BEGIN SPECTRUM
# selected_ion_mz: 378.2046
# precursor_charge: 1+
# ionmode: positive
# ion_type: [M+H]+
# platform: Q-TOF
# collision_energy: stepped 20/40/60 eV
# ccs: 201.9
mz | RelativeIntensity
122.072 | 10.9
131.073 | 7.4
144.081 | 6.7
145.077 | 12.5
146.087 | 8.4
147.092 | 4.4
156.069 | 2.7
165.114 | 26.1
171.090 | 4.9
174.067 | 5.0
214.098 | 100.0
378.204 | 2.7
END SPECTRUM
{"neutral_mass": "377.1964", "precursor_ion": "C20H24N7O+", "fragments": "214.098 C12H12N3O+, 165.114 C8H13N4+, 122.072 C6H8N3+", "formula": "C20H23N7O", "rdbe": "13", "groups": "aniline nitrogen, urea, benzene ring, piperazine, pyrazole", "smiles": "Cc1ccc(-n2nc(NC(=O)N3CCN(c4cnccn4)CC3)cc2C)cc1"}
